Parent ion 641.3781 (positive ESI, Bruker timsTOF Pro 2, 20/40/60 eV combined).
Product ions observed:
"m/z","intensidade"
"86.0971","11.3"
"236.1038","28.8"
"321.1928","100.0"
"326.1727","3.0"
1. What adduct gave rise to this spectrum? [2M+H]+
2. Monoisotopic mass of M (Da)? 320.1848
3. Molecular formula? C16H24N4O3
4. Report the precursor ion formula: C32H49N8O6+
5. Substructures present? amide, lactam, piperidine
6. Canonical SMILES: CC(C)CN1CC(C(=O)N2CCCC(c3ncon3)C2)CC1=O
